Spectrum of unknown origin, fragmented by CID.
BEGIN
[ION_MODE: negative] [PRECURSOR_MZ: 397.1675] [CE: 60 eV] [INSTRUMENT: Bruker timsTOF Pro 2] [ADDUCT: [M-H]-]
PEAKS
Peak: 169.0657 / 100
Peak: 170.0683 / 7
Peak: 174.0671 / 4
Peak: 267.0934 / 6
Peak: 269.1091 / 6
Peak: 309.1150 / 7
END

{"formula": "C24H22N4O2", "smiles": "C(=O)(Nc1cccc(-c2nncn2C)c1)C(C)Oc1ccc(-c2ccccc2)cc1", "name": "2-{[1,1'-biphenyl]-4-yloxy}-N-[3-(4-methyl-4H-1,2,4-triazol-3-yl)phenyl]propanamide"}
